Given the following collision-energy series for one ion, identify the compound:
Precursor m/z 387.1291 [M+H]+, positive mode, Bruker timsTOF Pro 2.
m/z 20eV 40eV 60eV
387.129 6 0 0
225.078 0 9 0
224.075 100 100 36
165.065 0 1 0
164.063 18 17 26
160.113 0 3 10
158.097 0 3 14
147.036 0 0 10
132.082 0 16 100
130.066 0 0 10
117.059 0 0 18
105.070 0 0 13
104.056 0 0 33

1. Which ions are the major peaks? 224.075 C11H14NO2S+, 164.063 C8H7FN3+, 130.066 C9H8N+, 105.070 C8H9+
2. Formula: C19H19FN4O2S
3. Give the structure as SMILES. c1ccc2c(NC(C)c3ccc(N4CCCS4(=O)=O)cc3)ncnc2c1F
